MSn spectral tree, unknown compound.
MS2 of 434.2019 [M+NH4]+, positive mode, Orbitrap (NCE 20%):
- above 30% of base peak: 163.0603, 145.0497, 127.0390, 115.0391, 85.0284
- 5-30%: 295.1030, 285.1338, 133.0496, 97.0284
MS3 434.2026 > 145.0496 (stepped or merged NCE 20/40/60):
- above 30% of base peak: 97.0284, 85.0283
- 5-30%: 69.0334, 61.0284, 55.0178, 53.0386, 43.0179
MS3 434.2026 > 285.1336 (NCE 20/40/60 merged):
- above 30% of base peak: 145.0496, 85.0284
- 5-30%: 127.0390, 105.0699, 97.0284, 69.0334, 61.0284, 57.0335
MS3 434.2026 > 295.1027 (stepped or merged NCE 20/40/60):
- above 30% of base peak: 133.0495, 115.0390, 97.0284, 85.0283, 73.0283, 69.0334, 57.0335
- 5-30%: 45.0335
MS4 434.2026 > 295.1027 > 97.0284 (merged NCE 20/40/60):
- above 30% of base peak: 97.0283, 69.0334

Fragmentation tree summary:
C19H32NO10+ -(C13H23NO6)-> C6H9O4+
C19H32NO10+ -(C5H11NO4)-> C14H21O6+
C19H32NO10+ -(C8H13NO)-> C11H19O9+ -(C6H14O7)-> C5H5O2+
1. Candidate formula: C19H28O10
2. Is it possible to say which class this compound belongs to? Carbohydrates and carbohydrate conjugates
3. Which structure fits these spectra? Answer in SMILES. OCC1OC(OCCc2ccccc2)C(OC2OCC(O)C(O)C2O)C(O)C1O
